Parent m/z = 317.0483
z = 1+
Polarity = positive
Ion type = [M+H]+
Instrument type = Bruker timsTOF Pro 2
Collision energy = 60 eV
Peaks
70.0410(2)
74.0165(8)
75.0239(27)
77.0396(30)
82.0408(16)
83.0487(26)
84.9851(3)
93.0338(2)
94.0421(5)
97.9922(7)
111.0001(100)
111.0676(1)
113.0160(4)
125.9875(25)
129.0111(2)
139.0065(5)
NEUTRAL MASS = 316.0397
PRECURSOR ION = C11H14ClN4O3S+
FRAGMENTS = 139.0065 C4H3N4S+; 113.0160 C6H6Cl+; 111.0001 C6H4Cl+; 82.0408 C3H4N3+; 77.0396 C6H5+; 75.0239 C6H3+; 74.0165 C6H2+
FORMULA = C11H13ClN4O3S
SMILES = COc1ccc(Cl)cc1S(=O)(=O)N(C)Cc1nnc[nH]1
